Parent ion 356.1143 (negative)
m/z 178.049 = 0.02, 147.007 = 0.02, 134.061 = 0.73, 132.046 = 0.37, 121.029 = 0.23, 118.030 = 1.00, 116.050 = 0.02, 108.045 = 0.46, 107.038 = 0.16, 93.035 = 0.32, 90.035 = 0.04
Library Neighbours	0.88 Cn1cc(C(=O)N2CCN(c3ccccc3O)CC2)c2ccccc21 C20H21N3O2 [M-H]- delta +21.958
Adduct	[M-H]-
Neutral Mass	357.1212
Formula	C19H19NO6
Fragments	134.061 C8H8NO-, 118.030 C7H4NO-, 108.045 C6H6NO-
Smiles	COc1ccc(CC(=O)N2CC(C(=O)O)Oc3ccccc32)cc1OC
Instrument	Bruker timsTOF Pro 2
Collision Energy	60 eV
Ccs	182.7
